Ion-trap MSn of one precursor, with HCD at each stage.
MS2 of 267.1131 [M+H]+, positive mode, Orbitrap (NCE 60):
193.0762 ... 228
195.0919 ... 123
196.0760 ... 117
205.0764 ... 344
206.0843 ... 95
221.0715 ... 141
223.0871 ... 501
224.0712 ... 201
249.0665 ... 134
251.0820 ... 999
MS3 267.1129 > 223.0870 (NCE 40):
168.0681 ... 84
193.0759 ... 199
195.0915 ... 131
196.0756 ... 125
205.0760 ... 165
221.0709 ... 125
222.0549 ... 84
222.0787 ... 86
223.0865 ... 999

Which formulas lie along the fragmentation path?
C16H15N2O2+ -(C2H4O)-> C14H11N2O+
Q: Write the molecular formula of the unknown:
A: C16H14N2O2
Q: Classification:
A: Benzenoids / Benzene and substituted derivatives
Q: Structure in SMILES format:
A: COc1ccc(C=C(C#N)c2cccnc2)cc1OC
